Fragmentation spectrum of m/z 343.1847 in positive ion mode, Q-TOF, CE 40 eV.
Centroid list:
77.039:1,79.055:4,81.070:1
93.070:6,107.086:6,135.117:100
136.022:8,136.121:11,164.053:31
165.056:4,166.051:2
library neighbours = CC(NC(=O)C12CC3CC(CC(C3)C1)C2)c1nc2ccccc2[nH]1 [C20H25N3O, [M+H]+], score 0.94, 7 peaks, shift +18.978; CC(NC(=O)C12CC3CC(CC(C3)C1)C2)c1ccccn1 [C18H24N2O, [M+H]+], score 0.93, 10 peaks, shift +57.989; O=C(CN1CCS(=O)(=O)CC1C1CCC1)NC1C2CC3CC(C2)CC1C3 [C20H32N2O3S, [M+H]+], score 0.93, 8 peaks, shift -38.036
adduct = [M+H]+
candidate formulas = C20H26N2OS (+2.5 ppm), C19H31ClOS (-2.9 ppm), C12H22N8O4 (+3.0 ppm), C14H29Cl2FN4 (+6.1 ppm); 45 CHNOPSFCl formulas within 10 ppm
formula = C20H26N2OS
precursor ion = C20H27N2OS+
fragments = 164.053 C9H10NS+, 136.022 C7H6NS+, 135.117 C10H15+, 107.086 C8H11+, 93.070 C7H9+
smiles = O=C(CN1CCSc2ccccc21)NC12CC3CC(CC(C3)C1)C2
